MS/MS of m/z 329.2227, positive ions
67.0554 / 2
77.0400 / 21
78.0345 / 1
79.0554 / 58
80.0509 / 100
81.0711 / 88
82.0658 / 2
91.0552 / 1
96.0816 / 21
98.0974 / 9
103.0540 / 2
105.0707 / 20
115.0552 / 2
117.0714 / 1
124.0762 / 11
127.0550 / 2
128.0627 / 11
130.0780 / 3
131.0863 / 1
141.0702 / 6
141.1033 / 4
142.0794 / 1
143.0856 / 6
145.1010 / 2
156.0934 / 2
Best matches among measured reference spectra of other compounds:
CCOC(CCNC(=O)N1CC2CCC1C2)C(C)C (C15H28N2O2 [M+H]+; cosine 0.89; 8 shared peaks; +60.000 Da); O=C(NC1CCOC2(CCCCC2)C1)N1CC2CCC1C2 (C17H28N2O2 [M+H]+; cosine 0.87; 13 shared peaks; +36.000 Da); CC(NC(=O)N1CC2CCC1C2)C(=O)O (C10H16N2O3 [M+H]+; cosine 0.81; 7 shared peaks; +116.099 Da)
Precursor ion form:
[M+H]+
Possible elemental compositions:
C12H30ClFN6O (+0.2 ppm), C20H28N2O2 (+1.1 ppm), C10H26F2N8O2 (+2.3 ppm), C17H32ClF3 (+2.9 ppm), C15H29ClN6 (+3.7 ppm); 20 CHNOPSFCl formulas within 10 ppm
What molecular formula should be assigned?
C20H28N2O2
Any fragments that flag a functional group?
77.0400 = phenyl
Elucidated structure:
Cc1ccc(C2(CNC(=O)N3CC4CCC3C4)CCOCC2)cc1
Instrument:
Bruker timsTOF Pro 2
Which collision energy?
60 eV
Collision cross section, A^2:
181.1
